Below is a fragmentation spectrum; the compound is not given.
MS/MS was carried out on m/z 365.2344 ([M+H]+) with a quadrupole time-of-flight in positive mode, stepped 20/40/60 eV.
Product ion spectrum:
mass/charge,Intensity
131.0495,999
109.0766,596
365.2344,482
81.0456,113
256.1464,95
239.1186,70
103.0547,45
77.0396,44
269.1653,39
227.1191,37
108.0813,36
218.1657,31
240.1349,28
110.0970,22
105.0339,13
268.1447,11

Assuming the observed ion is [M+H]+, M is 365.2344 - 1.0073 = 364.2271 Da.
Mass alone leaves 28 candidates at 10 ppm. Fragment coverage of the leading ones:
C19H29FN4O2 -0.9 ppm, 84%
C22H28N4O +2.2 ppm, 89%
C20H33N2O2P -2.3 ppm, 85%
C19H32N4OS -7.0 ppm, 80%
Given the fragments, C22H28N4O is the most plausible formula (+2.2 ppm; RDBE 11).
Interpreting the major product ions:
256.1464 C15H18N3O+, loss of C7H11N
239.1186 C15H15N2O+, loss of C7H14N2
131.0495 C9H7O+, loss of C13H22N4
109.0766 C6H9N2+, loss of C16H20N2O
103.0547 C8H7+, loss of C14H22N4O
81.0456 C4H5N2+, loss of C18H24N2O
77.0396 C6H5+, loss of C16H24N4O; phenyl
Annotated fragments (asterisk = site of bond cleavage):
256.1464 *N(Cc1cc2ccccc2o1)Cc1nccn1CC
131.0495 *Cc1cc2ccccc2o1
109.0766 *Cc1nccn1CC
Formula C22H28N4O - structure c12ccccc1oc(CN(Cc1nccn1CC)C1CC13CCNCC3)c2.
